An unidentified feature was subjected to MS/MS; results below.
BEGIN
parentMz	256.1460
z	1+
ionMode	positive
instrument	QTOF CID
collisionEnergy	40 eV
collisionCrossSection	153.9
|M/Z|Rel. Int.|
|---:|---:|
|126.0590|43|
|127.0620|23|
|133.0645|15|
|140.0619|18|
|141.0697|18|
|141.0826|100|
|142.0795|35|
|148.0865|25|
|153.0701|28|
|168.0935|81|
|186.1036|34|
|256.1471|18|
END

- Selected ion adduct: [M+H]+
- Looking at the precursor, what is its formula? C12H19FN3O2+
- Formula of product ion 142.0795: C6H9FN3+
- Name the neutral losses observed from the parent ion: C4H8O2 (C4H8O2) to 168.0935
- What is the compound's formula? C12H18FN3O2
- Detected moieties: alcohol; aniline nitrogen; morpholine; pyrimidine; aryl fluoride
- SMILES: CCc1ncnc(N2CCOCC2CCO)c1F
